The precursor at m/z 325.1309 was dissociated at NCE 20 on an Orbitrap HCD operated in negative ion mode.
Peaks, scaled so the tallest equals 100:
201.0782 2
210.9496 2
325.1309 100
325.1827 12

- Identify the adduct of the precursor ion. [M-H]-
- Monoisotopic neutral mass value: 326.1379
- What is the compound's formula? C17H18N4O3
- Elemental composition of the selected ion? C17H17N4O3-
- Contained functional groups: amide, benzene ring, pyrazole
- Inferred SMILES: NC(=O)c1ccn(-c2ccc(NC(=O)C3CC4CCC3O4)cc2)n1
